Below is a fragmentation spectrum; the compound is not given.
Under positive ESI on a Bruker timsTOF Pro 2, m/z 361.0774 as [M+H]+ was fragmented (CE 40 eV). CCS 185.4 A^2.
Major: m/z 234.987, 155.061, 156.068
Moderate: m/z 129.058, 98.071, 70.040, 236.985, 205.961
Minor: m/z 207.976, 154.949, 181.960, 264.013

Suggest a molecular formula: C15H17BrN6. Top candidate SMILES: CCn1nncc1CNCc1cnn(-c2ccc(Br)cc2)c1. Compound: {[1-(4-bromophenyl)-1H-pyrazol-4-yl]methyl}[(1-ethyl-1H-1,2,3-triazol-5-yl)methyl]amine.
